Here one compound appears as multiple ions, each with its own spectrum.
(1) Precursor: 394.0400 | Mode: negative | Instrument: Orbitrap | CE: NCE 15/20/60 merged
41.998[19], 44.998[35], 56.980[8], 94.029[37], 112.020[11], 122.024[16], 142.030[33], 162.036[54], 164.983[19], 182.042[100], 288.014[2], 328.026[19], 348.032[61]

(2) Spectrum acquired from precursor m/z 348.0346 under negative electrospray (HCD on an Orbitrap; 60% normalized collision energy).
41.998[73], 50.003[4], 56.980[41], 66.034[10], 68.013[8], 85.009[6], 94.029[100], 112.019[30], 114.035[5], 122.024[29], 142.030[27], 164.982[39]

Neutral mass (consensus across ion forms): 349.0418 from 394.0400 as [M+HCOO]-; 349.0419 from 348.0346 as [M-H]-
Formula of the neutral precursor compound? C14H14F3NO2S2. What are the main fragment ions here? from the [M-H]- precursor, 41.998 CNO-. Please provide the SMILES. O=C(CCC(F)(F)F)NCC(O)c1ccc(-c2ccsc2)s1.
